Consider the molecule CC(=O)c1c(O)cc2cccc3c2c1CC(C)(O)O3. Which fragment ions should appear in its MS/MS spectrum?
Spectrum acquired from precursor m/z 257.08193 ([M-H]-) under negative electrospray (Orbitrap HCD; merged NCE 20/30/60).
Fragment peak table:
    x = 143.05011 rel = 4
    x = 145.06576 rel = 2
    x = 158.03722 rel = 4
    x = 171.04506 rel = 3
    x = 172.05287 rel = 6
    x = 173.06047 rel = 27
    x = 196.05234 rel = 5
    x = 197.06021 rel = 10
    x = 199.03950 rel = 3
    x = 210.06795 rel = 5
    x = 211.07578 rel = 3
    x = 215.07055 rel = 12
    x = 224.04697 rel = 3
    x = 238.06260 rel = 10
    x = 239.07033 rel = 100
    x = 257.08068 rel = 44
